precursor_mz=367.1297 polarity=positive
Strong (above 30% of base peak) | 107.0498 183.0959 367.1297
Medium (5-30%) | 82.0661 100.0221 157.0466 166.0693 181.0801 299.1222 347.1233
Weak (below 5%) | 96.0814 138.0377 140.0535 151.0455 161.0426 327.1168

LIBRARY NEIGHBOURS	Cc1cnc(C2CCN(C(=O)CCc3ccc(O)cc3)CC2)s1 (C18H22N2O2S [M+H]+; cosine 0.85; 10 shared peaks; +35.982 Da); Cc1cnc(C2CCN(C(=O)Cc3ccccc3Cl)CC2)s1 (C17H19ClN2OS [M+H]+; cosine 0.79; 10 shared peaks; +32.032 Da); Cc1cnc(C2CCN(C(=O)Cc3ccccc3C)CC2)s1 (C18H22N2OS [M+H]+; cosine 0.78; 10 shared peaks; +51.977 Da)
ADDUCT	[M+H]+
FORMULA	C18H20F2N2O2S
FRAGMENTS	347.1233 C18H20FN2O2S+; 327.1168 C18H19N2O2S+; 157.0466 C8H7F2O+; 138.0377 C7H8NS+; 82.0661 C5H8N+
GROUPS	amide, benzene ring, piperidine, thiazole
SMILES	Cc1cnc(C2CCN(C(=O)Cc3ccc(OC(F)F)cc3)CC2)s1
INSTRUMENT	Bruker timsTOF Pro 2
COLLISION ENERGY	20/40/60 eV combined
CCS	173.1
